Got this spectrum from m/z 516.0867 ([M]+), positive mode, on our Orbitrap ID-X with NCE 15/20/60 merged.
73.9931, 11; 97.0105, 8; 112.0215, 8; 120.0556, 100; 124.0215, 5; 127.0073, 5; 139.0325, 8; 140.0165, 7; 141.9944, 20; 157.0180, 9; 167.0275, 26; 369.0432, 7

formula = C19H18N9O5S2+
fragments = 167.0275 C7H7N2OS+, 157.0180 C4H5N4OS+, 141.9944 C3H2N4OS+, 120.0556 C6H6N3+, 112.0215 C5H6NS+
class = Organoheterocyclic compounds > Lactams > Beta lactams
smiles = c1(N)nc(C(=NOC)C(=O)NC2C(=O)N3C(C(=O)O)=C(C[n+]4ccn5ncccc54)CSC23)ns1
name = Cefozopran
